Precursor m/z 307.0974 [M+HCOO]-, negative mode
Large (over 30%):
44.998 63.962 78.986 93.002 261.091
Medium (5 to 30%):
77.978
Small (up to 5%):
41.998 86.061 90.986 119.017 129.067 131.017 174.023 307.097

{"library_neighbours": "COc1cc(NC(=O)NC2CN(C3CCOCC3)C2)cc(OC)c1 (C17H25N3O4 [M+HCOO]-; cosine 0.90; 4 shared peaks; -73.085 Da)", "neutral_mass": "262.0987", "candidate_formulas": "C8H12F2N6O2 (+0.8 ppm), C9H16FN4O2P (-1.1 ppm), C10H18N2O4S (+1.8 ppm), C13H15ClN4 (+2.6 ppm), C11H14N6S (-3.3 ppm); 11 CHNOPSFCl formulas within 5 ppm", "formula": "C10H18N2O4S", "fragments": "261.091 C10H17N2O4S-; 93.002 C2H5O2S-; 78.986 CH3O2S-; 77.978 CH2O2S-; 63.962 O2S-", "groups": "sulfone; urea; morpholine", "smiles": "O=C(NC1CCCS(=O)(=O)C1)N1CCOCC1", "instrument": "Orbitrap ID-X, MSn scans merged into one pseudo-MS2", "collision_energy": "NCE 15/20/40/60 merged"}
